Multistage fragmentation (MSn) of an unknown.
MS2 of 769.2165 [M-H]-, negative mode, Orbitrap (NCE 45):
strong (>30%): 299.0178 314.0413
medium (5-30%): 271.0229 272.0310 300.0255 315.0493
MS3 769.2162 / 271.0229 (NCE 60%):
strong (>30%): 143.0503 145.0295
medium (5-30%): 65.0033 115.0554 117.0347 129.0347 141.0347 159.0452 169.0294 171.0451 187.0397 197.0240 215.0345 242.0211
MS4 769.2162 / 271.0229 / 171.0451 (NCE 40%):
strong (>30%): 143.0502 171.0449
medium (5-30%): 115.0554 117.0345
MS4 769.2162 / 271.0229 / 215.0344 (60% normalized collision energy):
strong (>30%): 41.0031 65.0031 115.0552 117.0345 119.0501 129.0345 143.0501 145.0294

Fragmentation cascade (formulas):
C34H41O20-, minus C20H34O14 gives C14H7O6-, minus C2O2 gives C12H7O4-
1. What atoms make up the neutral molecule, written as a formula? C34H42O20
2. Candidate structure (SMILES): COc1c(O)cc2oc(-c3ccc(O)cc3)c(OC3OC(COC4OC(C)C(O)C(O)C4O)C(O)C(O)C3OC3OC(C)C(O)C(O)C3O)c(=O)c2c1O
